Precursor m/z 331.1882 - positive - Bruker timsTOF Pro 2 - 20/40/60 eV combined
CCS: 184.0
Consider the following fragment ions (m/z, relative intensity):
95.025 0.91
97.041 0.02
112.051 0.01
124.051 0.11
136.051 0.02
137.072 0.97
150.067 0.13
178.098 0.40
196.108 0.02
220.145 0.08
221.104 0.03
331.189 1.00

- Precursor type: [M+H]+
- Precursor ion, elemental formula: C16H23N6O2+
- State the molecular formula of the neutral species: C16H22N6O2
- Key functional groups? amide; aniline nitrogen; piperidine; pyrazole
- Which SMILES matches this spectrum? CCCn1cc(C(=O)NC2CCCN(c3ncc[nH]c3=O)C2)cn1
